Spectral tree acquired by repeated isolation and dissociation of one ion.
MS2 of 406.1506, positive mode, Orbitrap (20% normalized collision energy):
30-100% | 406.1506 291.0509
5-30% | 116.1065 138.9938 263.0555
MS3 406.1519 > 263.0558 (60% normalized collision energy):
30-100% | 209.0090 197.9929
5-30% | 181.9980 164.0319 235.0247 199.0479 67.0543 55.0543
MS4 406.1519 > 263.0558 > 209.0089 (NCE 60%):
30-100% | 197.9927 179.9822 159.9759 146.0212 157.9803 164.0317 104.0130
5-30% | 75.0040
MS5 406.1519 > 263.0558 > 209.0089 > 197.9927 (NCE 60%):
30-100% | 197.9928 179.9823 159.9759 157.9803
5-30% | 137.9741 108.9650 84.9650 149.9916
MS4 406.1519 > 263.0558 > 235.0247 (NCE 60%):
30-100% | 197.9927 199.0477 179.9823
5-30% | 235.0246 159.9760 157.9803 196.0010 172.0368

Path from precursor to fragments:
C18H24ClF3N3O2+ -(C7H13NO2)-> C11H11ClF3N2+ -(C4H6)-> C7H5ClF3N2+
C18H24ClF3N3O2+ -(C7H13NO2)-> C11H11ClF3N2+ -(C2H4)-> C9H7ClF3N2+
{"adduct": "[M+H]+", "formula": "C18H23ClF3N3O2", "smiles": "COC1CCCN(C(=O)C2CCN(c3ncc(C(F)(F)F)cc3Cl)CC2)C1"}
